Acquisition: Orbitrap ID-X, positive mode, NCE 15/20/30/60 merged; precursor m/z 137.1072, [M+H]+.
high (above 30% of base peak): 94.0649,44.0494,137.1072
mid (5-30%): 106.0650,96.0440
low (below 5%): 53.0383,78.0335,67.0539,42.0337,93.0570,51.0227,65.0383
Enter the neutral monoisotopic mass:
136.1000
Annotated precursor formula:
C8H13N2+
Major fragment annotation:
106.0650 C7H8N+, 94.0649 C6H8N+, 44.0494 C2H6N+
Identify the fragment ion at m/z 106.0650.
C7H8N+
In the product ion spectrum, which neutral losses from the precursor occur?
CH5N (methylamine) to 106.0650
From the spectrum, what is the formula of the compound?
C8H12N2
Ring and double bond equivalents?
4
Compound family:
Amines
Identify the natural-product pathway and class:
Alkaloids > Nicotinic acid alkaloids
Please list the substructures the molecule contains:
secondary amine, pyridine
Compound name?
betahistine
Which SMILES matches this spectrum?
CNCCc1ccccn1
